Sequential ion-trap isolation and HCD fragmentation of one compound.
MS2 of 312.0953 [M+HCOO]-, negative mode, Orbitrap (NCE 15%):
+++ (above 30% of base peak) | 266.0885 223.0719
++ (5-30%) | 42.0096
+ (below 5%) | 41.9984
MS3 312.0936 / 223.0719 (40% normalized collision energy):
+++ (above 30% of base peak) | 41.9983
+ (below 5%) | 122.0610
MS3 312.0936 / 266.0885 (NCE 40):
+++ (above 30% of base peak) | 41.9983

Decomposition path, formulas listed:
C11H14N5O6-, minus CH3N3O2 gives C10H11N2O4-
C11H14N5O6-, minus CH2O2 gives C10H12N5O4-
Chemical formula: C10H13N5O4. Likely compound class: Pyrimidine 2,3-dideoxyribonucleosides. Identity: zidovudine [azt]. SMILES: Cc1cn(C2CC(N=[N+]=[N-])C(CO)O2)c(=O)[nH]c1=O.
